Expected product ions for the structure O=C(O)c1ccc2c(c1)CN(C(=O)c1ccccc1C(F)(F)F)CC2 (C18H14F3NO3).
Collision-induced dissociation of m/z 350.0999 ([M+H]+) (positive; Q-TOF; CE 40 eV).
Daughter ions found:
dominant [over 30%]: 115.054 [C9H7+],117.070 [C9H9+],182.042 [C9H6F2NO+],246.092 [C17H12NO+],330.094 [C18H14F2NO3+] | intermediate [5 to 30%]: 91.055 [C7H7+],130.029,143.049 [C10H7O+],155.031 [C8H5F2O+],161.060 [C10H9O2+],163.056,173.021 [C8H4F3O+],216.081 [C16H10N+],290.082 [C18H12NO3+],312.084 [C18H12F2NO2+] | minor [up to 5%]: 152.031 [C8H4F2N+]
Ion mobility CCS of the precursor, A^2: 175.8
